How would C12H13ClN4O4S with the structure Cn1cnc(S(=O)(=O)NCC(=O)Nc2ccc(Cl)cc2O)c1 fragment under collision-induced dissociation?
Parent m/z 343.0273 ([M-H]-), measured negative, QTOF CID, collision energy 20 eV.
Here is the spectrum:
strong (>30%): 145.008 [C4H5N2O2S-] 197.013 [C8H6ClN2O2-]
medium (5-30%): 81.047 [C4H5N2-] 343.028 [C12H12ClN4O4S-]
weak (<5%): 142.007 [C6H5ClNO-]
